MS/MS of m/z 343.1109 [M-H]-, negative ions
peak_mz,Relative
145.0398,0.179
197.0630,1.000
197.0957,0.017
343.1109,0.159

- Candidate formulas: C15H18F2N2O5 (-0.6 ppm), C9H19F2N6O4P (+2.4 ppm), C10H16N8O6 (-3.2 ppm), C14H22ClN4O2P (+3.7 ppm), C18H20N2O3S (-3.7 ppm); 39 CHNOPSFCl formulas within 5 ppm
- Assigned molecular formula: C18H20N2O3S
- Calculate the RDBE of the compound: 10
- Groups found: lactam, aniline nitrogen, sulfonamide, benzene ring
- Structure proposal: CCC(C)c1ccc(S(=O)(=O)N2CC(=O)Nc3ccccc32)cc1
- Which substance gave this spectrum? 4-[(4-sec-butylphenyl)sulfonyl]-3,4-dihydro-2(1H)-quinoxalinone
- Instrument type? Orbitrap ID-X
- Collision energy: NCE 15
